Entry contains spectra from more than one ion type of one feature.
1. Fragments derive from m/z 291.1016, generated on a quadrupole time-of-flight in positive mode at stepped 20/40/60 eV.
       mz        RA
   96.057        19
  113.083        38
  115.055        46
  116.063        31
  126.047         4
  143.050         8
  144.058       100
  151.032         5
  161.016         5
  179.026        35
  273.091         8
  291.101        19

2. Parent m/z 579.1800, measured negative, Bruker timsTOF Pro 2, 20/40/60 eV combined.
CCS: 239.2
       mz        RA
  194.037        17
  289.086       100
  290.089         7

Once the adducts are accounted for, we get 290.0943 from 291.1016 as [M+H]+; 290.0936 from 579.1800 as [2M-H]-.
Q: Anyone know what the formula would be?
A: C14H15ClN4O
Q: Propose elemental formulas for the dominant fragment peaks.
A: from the [2M-H]- precursor, 289.086 C14H14ClN4O-; 194.037 C10H9ClNO-
Q: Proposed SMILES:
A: Cc1nc(CNC(=O)C2CC2c2ccc(Cl)cc2)n[nH]1
